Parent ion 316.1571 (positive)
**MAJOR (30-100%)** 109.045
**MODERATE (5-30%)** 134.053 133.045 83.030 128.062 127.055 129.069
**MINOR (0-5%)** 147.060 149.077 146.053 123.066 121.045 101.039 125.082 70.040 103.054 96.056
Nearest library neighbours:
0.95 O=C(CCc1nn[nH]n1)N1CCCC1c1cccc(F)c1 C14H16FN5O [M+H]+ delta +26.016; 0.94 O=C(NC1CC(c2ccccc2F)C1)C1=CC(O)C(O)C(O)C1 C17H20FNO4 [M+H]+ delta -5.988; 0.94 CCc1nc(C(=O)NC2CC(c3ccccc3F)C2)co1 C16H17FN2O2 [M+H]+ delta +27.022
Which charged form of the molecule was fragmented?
[M+H]+
Give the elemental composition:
C16H18FN5O
Assign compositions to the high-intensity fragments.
134.053 C9H7F+; 133.045 C9H6F+; 109.045 C7H6F+
Which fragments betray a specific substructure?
109.045 = fluorobenzyl
Rings/DBs:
10
Predicted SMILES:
O=C(NC1CC(c2ccc(F)cc2)C1)N1CCn2ncnc2C1
Instrument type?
Bruker timsTOF Pro 2
CE:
60 eV
CCS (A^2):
184.8
